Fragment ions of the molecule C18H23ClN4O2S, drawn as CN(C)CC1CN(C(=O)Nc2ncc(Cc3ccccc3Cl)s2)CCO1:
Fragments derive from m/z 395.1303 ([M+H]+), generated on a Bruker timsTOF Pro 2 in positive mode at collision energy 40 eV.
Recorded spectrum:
100.0760 9
125.0153 5
145.1338 71
251.0043 100
Ion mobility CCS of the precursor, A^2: 191.0
